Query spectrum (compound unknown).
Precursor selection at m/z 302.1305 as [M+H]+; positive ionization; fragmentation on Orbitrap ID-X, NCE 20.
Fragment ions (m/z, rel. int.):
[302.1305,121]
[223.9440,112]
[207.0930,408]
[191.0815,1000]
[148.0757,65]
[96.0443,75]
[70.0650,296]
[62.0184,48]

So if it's [M+H]+, the molecule itself is 302.1305 - 1.0073 = 301.1232 Da.
Taking C16H16FN3O2 from the 17 candidates at 5 ppm (+1.9 ppm error, RDBE 10).
Formulas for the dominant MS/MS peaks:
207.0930 C11H12FN2O+, loss of C5H5NO
191.0815 C10H11N2O2+, loss of C6H6FN
148.0757 C9H10NO+, loss of C7H7FN2O
96.0443 C5H6NO+, loss of C11H11FN2O
70.0650 C4H8N+, loss of C12H9FN2O2; pyrrolinium (proline/pyrrolidine immonium)
Fragment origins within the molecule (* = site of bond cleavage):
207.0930 *C1CCN(C(=O)Nc2ccc(F)cc2)C1
191.0815 *C(=O)N1CCC(Oc2ccccn2)C1
148.0757 *CCC(C*)Oc1ccccn1
96.0443 *Oc1ccccn1
The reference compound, O=C(Nc1ccc(F)cc1)N1CCC(Oc2ccccn2)C1, has the formula C16H16FN3O2.
